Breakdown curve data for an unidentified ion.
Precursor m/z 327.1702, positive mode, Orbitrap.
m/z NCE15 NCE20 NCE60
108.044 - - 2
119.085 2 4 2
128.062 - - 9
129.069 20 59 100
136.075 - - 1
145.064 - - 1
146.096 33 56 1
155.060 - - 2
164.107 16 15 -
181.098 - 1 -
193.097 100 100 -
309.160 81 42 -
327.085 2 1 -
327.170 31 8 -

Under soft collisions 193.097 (C10H13N2O2+) leads; under hard collisions 129.069 (C10H9+) leads.
1. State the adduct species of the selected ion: [M+H]+
2. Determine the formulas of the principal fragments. 309.160 C19H21N2O2+; 193.097 C10H13N2O2+; 164.107 C10H14NO+; 146.096 C10H12N+; 129.069 C10H9+
3. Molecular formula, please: C19H22N2O3
4. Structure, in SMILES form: CCOc1ccc(NC(=O)NCC2(O)Cc3ccccc3C2)cc1
